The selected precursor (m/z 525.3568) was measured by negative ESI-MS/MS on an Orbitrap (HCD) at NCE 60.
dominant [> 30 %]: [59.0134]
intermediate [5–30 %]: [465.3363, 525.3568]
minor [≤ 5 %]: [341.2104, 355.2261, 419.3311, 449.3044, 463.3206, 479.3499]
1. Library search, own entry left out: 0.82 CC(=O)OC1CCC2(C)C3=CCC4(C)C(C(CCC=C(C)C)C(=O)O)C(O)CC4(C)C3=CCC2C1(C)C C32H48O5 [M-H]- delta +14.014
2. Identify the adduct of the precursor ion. [M-H]-
3. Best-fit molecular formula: C33H50O5
4. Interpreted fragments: 465.3363 C31H45O3-; 59.0134 C2H3O2-
5. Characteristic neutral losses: C2H4O2 (acetic acid) to 465.3363
6. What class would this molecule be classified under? Lipids and lipid-like molecules > Prenol lipids > Triterpenoids
7. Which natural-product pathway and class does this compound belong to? Terpenoids > Triterpenoids > Lanostane, Tirucallane and Euphane triterpenoids
8. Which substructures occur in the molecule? carboxylic acid; ester; alcohol; steroid-type tetracycle
9. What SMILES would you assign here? CC12CCC(OC(C)=O)C(C)(C)C1CC=C1C2=CCC2(C)C(C(CCC(=C)C(C)C)C(=O)O)C(O)CC12C
10. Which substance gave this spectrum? dehydropachymic acid
11. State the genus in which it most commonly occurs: Wolfiporia
